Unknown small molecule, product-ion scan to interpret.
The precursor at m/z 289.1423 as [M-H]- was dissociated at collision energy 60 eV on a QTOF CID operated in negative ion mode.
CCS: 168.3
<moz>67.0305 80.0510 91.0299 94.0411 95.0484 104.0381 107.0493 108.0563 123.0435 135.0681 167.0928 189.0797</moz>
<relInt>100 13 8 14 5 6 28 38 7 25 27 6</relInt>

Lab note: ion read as [M-H]-, so M = 289.1423 + 1.0073 = 290.1496 Da.
Mass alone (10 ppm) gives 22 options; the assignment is C13H18N6O2, error +1.6 ppm, RDBE 8.
Proposed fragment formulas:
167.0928 C7H11N4O-, loss of C6H6N2O
135.0681 C6H7N4-, loss of C7H10N2O2
108.0563 C5H6N3-, loss of C8H11N3O2
94.0411 C4H4N3-, loss of C9H13N3O2
67.0305 C3H3N2-, loss of C10H14N4O2
Cleavage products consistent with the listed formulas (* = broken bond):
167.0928 *N1CC(OC)C(c2c[nH]nn2)C1
135.0681 *C1CN(*)CC1c1c[nH]nn1
94.0411 *CC(*)c1c[nH]nn1
67.0305 *n1cccn1
Our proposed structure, c1(C2CN(C(=O)CCn3cccn3)CC2OC)c[nH]nn1, matches the formula C13H18N6O2.
